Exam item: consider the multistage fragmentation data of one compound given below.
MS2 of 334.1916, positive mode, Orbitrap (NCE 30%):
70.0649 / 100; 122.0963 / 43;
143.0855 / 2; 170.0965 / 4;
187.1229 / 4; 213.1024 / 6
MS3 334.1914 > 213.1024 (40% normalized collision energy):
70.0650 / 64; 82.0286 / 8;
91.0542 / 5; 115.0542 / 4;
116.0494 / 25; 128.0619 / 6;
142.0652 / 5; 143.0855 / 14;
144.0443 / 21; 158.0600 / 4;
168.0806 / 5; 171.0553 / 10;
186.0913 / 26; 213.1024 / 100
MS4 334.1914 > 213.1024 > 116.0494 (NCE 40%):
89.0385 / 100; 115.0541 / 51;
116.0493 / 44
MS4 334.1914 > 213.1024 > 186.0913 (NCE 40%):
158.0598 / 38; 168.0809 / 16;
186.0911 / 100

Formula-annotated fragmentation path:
C21H24N3O+ -(C8H11N)-> C13H13N2O+ -(C5H7NO)-> C8H6N+
C21H24N3O+ -(C8H11N)-> C13H13N2O+ -(CHN)-> C12H12NO+
1. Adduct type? [M+H]+
2. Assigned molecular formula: C21H23N3O
3. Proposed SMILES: CCc1ccc(NC(=O)N2CCCC2C(C#N)c2ccccc2)cc1
